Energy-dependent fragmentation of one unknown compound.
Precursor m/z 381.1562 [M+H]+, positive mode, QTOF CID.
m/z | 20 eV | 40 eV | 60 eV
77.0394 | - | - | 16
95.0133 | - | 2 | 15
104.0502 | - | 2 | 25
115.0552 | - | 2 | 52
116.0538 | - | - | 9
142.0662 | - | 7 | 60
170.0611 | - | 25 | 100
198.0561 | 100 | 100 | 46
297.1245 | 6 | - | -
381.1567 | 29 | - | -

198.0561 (C12H8NO2+) rules the low-energy spectrum, and 170.0611 (C11H8NO+) rules the high-energy one.
Deduce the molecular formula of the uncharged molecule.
C20H20N4O4
Write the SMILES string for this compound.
COC1CC(c2nnc(C)o2)N(C(=O)c2ccc(Oc3ccccc3)nc2)C1
